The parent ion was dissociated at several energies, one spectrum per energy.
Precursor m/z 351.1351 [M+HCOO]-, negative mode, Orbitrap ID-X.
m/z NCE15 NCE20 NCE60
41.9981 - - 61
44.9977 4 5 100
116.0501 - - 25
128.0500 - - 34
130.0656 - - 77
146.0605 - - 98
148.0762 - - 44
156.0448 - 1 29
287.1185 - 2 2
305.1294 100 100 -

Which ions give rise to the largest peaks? 305.1294 C19H17N2O2-; 156.0448 C10H6NO-; 148.0762 C9H10NO-; 146.0605 C9H8NO-; 130.0656 C9H8N-; 128.0500 C9H6N-; 116.0501 C8H6N-; 41.9981 CNO-
Deduce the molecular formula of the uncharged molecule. C19H18N2O2
Which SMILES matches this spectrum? O=C(Cc1c[nH]c2ccccc12)NC1c2ccccc2CC1O
